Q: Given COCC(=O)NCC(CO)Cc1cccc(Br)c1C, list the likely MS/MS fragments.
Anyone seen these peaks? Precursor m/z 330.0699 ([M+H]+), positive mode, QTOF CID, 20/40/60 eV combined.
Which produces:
Mz = { 77.0399,78.0471,90.0557,102.0557,103.0553,104.0625,127.0549,128.0627,129.0705,143.0863,144.0939,182.9811,223.0124,240.0378,312.0600,330.0704 };
y = { 0.03,0.04,0.03,0.13,0.07,0.12,0.07,0.26,0.90,0.34,1.00,0.56,0.36,0.03,0.97,0.30 };
Ion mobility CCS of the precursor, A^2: 164.2
